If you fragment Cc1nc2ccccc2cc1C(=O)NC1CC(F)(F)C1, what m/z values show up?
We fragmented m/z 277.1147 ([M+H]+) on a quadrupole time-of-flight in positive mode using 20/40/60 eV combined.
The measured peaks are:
115.055 67
141.058 4 C10H7N+
142.066 77
170.061 48 C11H8NO+
199.051 3
213.103 5 C13H13N2O+
228.078 3
277.116 100 C15H15F2N2O+
Collision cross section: 163.8
